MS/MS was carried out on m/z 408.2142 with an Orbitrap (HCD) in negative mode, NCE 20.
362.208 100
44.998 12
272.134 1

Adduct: [M+HCOO]-
Candidate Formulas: C19H29N3O4 (+0.5 ppm), C12H29N9O2S (-1.4 ppm), C16H30FN3O5 (-2.6 ppm), C20H30FN3S (+4.3 ppm), C12H26FN9O3 (+4.8 ppm); 15 CHNOPSFCl formulas within 5 ppm
Formula: C19H29N3O4
Neutral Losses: CH2O2 (formic acid from the adduct) to 362.208
Rdbe: 7
Smiles: CC(NC(=O)c1ccoc1)C(=O)NCC1(N2CCOCC2)CCCCC1
